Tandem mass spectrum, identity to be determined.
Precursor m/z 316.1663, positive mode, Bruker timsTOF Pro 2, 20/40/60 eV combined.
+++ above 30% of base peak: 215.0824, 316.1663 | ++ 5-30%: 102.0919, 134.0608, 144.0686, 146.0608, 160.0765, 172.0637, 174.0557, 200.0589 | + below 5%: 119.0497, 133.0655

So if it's [M+H]+, the molecule itself is 316.1663 - 1.0073 = 315.1590 Da.
Exam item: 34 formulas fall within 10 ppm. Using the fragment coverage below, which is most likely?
C8H23FN7O3P +2.0 ppm, 82%
C17H21N3O3 +2.3 ppm, 100%
C12H22ClN7O +5.0 ppm, 73%
C11H22N7O2P +5.6 ppm, 96%
C10H18FN9O2 +7.2 ppm, 96%
Formula C17H21N3O3 matches the most product ion signal (+2.3 ppm, 9 rings plus double bonds).
How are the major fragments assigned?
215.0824 C12H11N2O2+, loss of C5H11NO
200.0589 C11H8N2O2+, loss of C6H14NO
172.0637 C10H8N2O+, loss of C7H14NO2
144.0686 C9H8N2+, loss of C8H14NO3
102.0919 C5H12NO+, loss of C12H10N2O2
For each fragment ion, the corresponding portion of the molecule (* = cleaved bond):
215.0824 *C(=O)c1nc(-c2cccc(OC)c2)[nH]c1C
102.0919 *N1CCC(CO)C1
Output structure COc1cccc(-c2nc(C(=O)N3CCC(CO)C3)c(C)[nH]2)c1, formula C17H21N3O3.
